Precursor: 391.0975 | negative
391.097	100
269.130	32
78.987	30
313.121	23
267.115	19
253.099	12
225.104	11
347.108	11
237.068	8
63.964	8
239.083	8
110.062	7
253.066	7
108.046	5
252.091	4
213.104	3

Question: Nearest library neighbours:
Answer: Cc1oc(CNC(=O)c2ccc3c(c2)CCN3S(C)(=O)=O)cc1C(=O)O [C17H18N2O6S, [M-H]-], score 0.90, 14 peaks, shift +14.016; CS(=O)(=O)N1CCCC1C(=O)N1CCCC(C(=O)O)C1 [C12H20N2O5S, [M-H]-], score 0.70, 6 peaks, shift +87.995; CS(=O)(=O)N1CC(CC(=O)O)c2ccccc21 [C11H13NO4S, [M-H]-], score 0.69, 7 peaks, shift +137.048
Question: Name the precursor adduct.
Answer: [M-H]-
Question: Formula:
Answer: C18H20N2O6S
Question: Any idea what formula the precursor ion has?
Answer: C18H19N2O6S-
Question: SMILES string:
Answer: Cc1oc(CNC(=O)c2ccc3c(c2)CC(C)N3S(C)(=O)=O)cc1C(=O)O
Question: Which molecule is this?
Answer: 5-{[(1-methanesulfonyl-2-methyl-2,3-dihydro-1H-indol-5-yl)formamido]methyl}-2-methylfuran-3-carboxylic acid
Question: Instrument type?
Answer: Bruker timsTOF Pro 2
Question: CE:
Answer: 20/40/60 eV combined
Question: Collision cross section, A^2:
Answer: 182.3
